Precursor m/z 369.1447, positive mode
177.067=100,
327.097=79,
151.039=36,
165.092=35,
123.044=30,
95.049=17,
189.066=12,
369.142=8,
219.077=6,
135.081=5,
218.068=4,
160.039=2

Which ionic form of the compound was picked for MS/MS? [M+H]+
Q: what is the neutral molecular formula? C20H20N2O5
Assign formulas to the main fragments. 327.097 C17H15N2O5+, 177.067 C9H9N2O2+, 151.039 C8H7O3+
Canonical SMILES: CCCOc1ccccc1OCC(=O)Nc1ccc2c(c1)C(=O)N(C)C2=O
Structure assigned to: N-(2-methyl-1,3-dioxo-2,3-dihydro-1H-isoindol-5-yl)-2-(2-propoxyphenoxy)acetamide
Instrument: Bruker timsTOF Pro 2
Energy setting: 20 eV
Collision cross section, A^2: 193.9
